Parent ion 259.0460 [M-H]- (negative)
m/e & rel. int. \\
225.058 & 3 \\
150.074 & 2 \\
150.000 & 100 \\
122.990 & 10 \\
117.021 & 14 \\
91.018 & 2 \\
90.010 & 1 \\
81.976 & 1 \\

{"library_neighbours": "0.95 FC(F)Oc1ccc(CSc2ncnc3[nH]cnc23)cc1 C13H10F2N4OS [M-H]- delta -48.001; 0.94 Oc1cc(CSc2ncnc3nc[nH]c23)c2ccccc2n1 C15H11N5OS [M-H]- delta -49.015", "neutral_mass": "260.0532", "candidate_formulas": "C12H9FN4S (+0.3 ppm), C9H10F2N4OS (-4.1 ppm), C6H11F3N4O2S (-8.5 ppm), C14H12O3S (+9.8 ppm); 32 CHNOPSFCl formulas within 10 ppm", "formula": "C12H9FN4S", "fragments": "150.000 C5H2N4S-; 117.021 C5HN4-", "smiles": "c1nc(SCc2cccc(F)c2)c2nc[nH]c2n1", "name": "6-{[(3-fluorophenyl)methyl]sulfanyl}-9H-purine", "instrument": "Bruker timsTOF Pro 2", "collision_energy": "40 eV", "ccs": "155.6"}
